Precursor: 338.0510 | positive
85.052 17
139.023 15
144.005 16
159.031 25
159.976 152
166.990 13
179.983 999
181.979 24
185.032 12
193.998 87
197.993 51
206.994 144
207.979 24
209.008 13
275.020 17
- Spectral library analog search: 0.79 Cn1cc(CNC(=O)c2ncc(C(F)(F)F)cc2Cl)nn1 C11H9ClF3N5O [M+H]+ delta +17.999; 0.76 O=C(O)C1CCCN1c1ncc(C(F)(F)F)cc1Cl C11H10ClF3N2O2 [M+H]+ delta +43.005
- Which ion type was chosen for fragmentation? [M+H]+
- Calc. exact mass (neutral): 337.0441
- Formula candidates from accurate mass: C8H10ClF2N9S (+0.2 ppm), C10H16ClN5O2S2 (+1.0 ppm), C12H11ClF3N3O3 (-1.1 ppm), C8H12F5N5S2 (-5.1 ppm), C10H10F3N5O3S (-5.7 ppm); 99 CHNOPSFCl formulas within 10 ppm
- Which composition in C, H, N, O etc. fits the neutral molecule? C12H11ClF3N3O3
- Major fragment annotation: 206.994 C7H3ClF3N2+; 179.983 C6H2ClF3N+; 159.976 C6HClF2N+
- SMILES: O1CCC(NC(=O)c2ncc(C(F)(F)F)cc2Cl)(C(N)=O)C1
- Instrument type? Bruker timsTOF Pro 2
- Energy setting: 60 eV
- Collision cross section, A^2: 235.0
